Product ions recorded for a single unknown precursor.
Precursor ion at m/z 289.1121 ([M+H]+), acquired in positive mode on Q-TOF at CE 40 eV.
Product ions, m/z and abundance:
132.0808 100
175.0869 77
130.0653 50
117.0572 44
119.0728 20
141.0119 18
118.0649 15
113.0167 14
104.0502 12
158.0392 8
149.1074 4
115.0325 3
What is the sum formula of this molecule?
C14H16N4OS
Functional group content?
amide, pyridine
SMILES:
Cc1nnc(CC(=O)NCC2(c3ccncc3)CC2)s1
